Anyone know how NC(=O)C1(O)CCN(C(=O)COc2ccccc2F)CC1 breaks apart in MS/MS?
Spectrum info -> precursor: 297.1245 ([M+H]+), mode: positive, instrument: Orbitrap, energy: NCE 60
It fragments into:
71.073   0.33 [C4H9N+],
97.044   1.00 [C6H6F+],
98.060   0.81 [C5H8NO+],
100.039   0.55 [C4H6NO2+],
110.060   0.34 [C6H8NO+],
112.075   0.35 [C6H10NO+],
125.039   0.80 [C7H6FO+],
125.071   0.38 [C6H9N2O+]
